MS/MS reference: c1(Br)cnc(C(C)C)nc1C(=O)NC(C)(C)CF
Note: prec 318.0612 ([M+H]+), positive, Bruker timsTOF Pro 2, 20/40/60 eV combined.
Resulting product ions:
Abundant [>30%]: 129.929	156.940	198.987	244.009	318.062
Collision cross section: 162.5
